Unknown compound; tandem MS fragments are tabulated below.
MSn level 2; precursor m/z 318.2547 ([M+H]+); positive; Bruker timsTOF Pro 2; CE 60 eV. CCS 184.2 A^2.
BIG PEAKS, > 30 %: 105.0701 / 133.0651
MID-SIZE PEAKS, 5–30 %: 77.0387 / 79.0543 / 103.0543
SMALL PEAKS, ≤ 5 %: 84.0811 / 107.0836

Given [M+H]+, one obtains M = 318.2547 - 1.0073 = 317.2474 Da.
Mass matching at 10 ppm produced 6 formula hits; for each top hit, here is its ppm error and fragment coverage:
C16H32FN3O2 -1.4 ppm, 1%
C19H31N3O +2.2 ppm, 100%
C12H28FN9 +7.1 ppm, 54%
Chosen: C19H31N3O. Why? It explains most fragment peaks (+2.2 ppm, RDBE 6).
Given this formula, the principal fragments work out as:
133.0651 C9H9O+, loss of C10H23N3
105.0701 C8H9+, loss of C11H23N3O
103.0543 C8H7+, loss of C11H25N3O
79.0543 C6H7+, loss of C13H25N3O
77.0387 C6H5+, loss of C13H27N3O; phenyl
Q: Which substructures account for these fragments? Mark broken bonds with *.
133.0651 *C(=O)c1ccc(C)c(C)c1
105.0701 *c1ccc(C)c(C)c1
103.0543 *c1ccc(C)c(C)c1
Formula C19H31N3O - structure CCN1CCN(CC(C)CNC(=O)c2ccc(C)c(C)c2)CC1.
